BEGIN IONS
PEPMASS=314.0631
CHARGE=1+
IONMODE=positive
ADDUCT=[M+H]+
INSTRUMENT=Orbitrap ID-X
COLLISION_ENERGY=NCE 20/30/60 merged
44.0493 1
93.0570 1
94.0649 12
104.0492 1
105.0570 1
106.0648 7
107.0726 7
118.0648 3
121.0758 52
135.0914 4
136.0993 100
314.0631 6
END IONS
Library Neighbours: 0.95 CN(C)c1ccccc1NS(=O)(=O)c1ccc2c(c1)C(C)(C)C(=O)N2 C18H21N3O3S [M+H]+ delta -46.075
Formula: C12H15N3O3S2
Smiles: c1cccc(N(C)C)c1NS(=O)(=O)c1cc(OC)ns1
